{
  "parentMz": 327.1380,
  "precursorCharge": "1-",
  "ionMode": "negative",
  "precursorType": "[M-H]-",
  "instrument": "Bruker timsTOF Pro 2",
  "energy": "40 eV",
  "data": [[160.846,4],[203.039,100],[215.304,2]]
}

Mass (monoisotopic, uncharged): 328.1448
Top-ranked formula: C16H17FN6O
MS2 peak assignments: 203.039 C9H4FN4O-
Give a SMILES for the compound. CC(C)Cn1cc(C(=O)Nc2ccc(F)c(-c3nc[nH]n3)c2)cn1
